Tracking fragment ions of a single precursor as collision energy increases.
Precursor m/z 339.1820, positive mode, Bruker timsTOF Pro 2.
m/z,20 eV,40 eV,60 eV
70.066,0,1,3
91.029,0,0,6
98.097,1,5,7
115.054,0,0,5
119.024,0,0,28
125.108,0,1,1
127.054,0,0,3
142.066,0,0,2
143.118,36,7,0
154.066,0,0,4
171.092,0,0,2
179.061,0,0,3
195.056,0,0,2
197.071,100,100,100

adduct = [M+H]+
fragments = 197.071 C12H9N2O+, 143.118 C7H15N2O+, 119.024 C6H3N2O+
formula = C19H22N4O2
name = 3-(1-ethyl-2-oxopiperidin-3-yl)-1-(2-phenylpyridin-4-yl)urea
smiles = CCN1CCCC(NC(=O)Nc2ccnc(-c3ccccc3)c2)C1=O
